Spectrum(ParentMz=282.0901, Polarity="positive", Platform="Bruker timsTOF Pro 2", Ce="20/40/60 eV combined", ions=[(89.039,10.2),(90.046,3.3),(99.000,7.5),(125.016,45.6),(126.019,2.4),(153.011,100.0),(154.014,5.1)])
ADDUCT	[M+H]+
FORMULA	C14H16ClNO3
SMILES	C1CC1N(CC(=O)OC)C(=O)c1ccc(Cl)c(C)c1
